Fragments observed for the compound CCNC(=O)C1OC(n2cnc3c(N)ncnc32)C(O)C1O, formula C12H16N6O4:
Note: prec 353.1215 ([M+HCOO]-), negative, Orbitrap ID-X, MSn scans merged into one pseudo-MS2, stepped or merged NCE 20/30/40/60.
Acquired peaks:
mz | norm. int. | Annotation
134.0471 | 100 | C5H4N5-
107.0363 | 16 | 
92.0254 | 5 | 
